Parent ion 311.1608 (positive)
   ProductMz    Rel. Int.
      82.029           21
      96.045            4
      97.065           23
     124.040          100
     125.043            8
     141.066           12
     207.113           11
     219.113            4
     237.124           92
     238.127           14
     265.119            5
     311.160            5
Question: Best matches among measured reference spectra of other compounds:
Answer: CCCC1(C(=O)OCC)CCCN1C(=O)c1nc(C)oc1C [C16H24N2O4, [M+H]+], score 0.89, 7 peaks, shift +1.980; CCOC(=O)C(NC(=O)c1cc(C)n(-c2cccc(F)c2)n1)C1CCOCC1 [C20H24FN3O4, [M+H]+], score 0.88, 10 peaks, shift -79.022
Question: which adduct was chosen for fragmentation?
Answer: [M+H]+
Question: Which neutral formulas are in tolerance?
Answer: C12H23FN2O6 (-1.6 ppm), C15H22N2O5 (+2.1 ppm), C18H27ClS (+4.3 ppm); 29 CHNOPSFCl formulas within 10 ppm
Question: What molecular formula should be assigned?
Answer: C15H22N2O5
Question: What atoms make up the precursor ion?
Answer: C15H23N2O5+
Question: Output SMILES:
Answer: CCOC(=O)C(NC(=O)c1nc(C)oc1C)C1CCOCC1
Question: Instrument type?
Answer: Bruker timsTOF Pro 2
Question: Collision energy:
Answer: stepped 20/40/60 eV
Question: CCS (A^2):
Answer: 172.9
